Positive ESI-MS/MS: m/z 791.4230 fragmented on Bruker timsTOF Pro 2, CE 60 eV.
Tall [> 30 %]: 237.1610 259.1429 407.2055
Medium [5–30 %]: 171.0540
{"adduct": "[2M+Na]+", "formula": "C21H28N4O3", "fragments": "407.2055 C21H28N4NaO3+; 171.0540 C8H8N2NaO+", "smiles": "COc1ccc(-c2noc(CCC(=O)N3CCC4(CCNCC4)CC3)n2)cc1"}
